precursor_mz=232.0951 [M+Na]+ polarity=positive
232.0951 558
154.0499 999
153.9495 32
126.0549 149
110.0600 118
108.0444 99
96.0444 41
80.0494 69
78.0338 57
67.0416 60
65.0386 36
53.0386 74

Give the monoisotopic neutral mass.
209.1052
Formula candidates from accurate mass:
C8H16FNO4 (-2.2 ppm), C11H15NO3 (+3.3 ppm), C9H17F2NS (+4.3 ppm)
Which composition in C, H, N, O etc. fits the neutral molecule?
C11H15NO3
Substance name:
Etosalamide
Proposed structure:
CCOCCOc1ccccc1C(N)=O
MS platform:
Orbitrap ID-X, MSn scans merged into one pseudo-MS2
Collision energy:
NCE 20/30/40/60 merged
